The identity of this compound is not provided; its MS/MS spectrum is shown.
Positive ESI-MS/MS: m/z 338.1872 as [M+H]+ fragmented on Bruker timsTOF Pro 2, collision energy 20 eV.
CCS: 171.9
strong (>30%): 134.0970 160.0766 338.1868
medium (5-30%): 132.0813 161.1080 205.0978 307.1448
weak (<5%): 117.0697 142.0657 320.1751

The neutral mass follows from [M+H]+ as 338.1872 - 1.0073 = 337.1799 Da.
Elemental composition C20H23N3O2 (+2.7 ppm, RDBE 11), picked from 30 formulas within 10 ppm.
Annotated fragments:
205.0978 C11H13N2O2+, loss of C9H11N
161.1080 C10H13N2+, loss of C10H11NO2
160.0766 C10H10NO+, loss of C10H14N2O
134.0970 C9H12N+, loss of C11H12N2O2
132.0813 C9H10N+, loss of C11H14N2O2
Substructures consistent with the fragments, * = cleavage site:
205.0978 *C(=O)NCCc1cccc(C(=O)NC)c1
160.0766 *C(=O)N1CCc2ccccc2C1
134.0970 *N1CCc2ccccc2C1
132.0813 *N1CCc2ccccc2C1
The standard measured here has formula C20H23N3O2 and structure CNC(=O)c1cccc(CCNC(=O)N2CCc3ccccc3C2)c1.
